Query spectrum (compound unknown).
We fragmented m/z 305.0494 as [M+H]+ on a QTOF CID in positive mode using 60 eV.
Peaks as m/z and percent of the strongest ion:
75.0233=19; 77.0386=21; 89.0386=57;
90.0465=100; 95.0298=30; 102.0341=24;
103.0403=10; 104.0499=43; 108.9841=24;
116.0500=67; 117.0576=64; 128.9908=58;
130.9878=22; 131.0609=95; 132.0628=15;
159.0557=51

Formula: C15H10ClFN2O2
Smiles: N#Cc1ccc(NC(=O)COc2ccc(F)cc2Cl)cc1
